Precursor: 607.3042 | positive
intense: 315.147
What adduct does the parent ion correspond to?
[2M+Na]+
Theoretical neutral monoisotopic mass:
292.1576
Proposed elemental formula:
C19H20N2O
Which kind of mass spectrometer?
Bruker timsTOF Pro 2
CE:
40 eV
CCS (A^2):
237.9
